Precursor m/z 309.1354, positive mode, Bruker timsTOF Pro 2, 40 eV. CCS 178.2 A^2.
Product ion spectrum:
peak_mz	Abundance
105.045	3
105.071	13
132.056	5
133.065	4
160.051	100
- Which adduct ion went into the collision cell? [M+H]+
- Formulas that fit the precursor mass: C10H21F4N2O2P (+1.4 ppm), C17H16N4O2 (+2.6 ppm), C9H20F4N4OS (-4.1 ppm), C8H19F3N4O5 (-8.5 ppm), C11H21ClN4O4 (+9.7 ppm); 36 CHNOPSFCl formulas within 10 ppm
- Formula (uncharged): C17H16N4O2
- SMILES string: Cc1ccn2ncc(C(=O)NCc3ccc4c(c3)COC4)c2n1
- Can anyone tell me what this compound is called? N-[(1,3-dihydro-2-benzofuran-5-yl)methyl]-5-methylpyrazolo[1,5-a]pyrimidine-3-carboxamide
